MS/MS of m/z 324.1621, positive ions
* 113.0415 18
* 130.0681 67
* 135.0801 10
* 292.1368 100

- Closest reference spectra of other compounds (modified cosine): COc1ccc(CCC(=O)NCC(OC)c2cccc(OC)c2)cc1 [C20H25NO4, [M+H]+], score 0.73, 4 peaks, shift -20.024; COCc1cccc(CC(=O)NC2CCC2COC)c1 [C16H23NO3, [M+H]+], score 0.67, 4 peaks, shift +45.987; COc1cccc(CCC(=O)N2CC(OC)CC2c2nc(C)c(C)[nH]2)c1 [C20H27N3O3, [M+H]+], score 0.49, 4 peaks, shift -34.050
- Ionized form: [M+H]+
- Which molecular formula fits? C17H25NO3S
- Which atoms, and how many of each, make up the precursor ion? C17H26NO3S+
- Fragment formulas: 292.1368 C16H22NO2S+, 135.0801 C9H11O+, 130.0681 C6H12NS+, 113.0415 C6H9S+
- In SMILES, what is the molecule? CCOc1ccc(CC(=O)NCC2(OC)CCSCC2)cc1
- MS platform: Orbitrap ID-X
- Energy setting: NCE 20
